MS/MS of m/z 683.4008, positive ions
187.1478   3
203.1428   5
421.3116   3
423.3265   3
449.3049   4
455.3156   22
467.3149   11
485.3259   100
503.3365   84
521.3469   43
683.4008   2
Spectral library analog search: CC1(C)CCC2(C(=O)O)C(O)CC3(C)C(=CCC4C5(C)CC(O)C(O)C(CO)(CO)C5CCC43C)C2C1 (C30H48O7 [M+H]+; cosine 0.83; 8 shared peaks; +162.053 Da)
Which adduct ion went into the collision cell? [M+H]+
Formula: C36H58O12
Which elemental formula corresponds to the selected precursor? C36H59O12+
Which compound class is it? Lipids and lipid-like molecules > Steroids and steroid derivatives
Annotation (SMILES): CC1(C)CCC2(C(=O)O)C(O)CC3(C)C(=CCC4C5(C)CC(O)C(OC6OC(CO)C(O)C(O)C6O)C(CO)(CO)C5CCC43C)C2C1
MS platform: Orbitrap ID-X
Collision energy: NCE 15
